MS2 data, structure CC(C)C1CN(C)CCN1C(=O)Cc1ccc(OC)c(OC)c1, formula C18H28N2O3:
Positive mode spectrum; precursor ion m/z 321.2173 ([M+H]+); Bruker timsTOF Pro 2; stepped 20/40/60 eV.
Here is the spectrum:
intense [> 30 %] | 143.1554 [C8H19N2+] 151.0762 [C9H11O2+] 321.2178 [C18H29N2O3+]
moderate [5–30 %] | 100.1129 [C6H14N+] 107.0502 [C7H7O+]
faint [≤ 5 %] | 87.0926 [C4H11N2+] 91.0550 [C7H7+] 98.0848 [C5H10N2+] 105.0345 [C7H5O+] 126.1282 [C8H16N+] 135.0449 [C8H7O2+] 136.0522 [C8H8O2+] 141.1395 [C8H17N2+] 222.1135 [C12H16NO3+] 236.1289 [C13H18NO3+]
